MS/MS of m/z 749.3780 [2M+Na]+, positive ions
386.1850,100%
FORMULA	C22H25N3O2
INSTRUMENT	Bruker timsTOF Pro 2
COLLISION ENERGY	40 eV
CCS	259.3
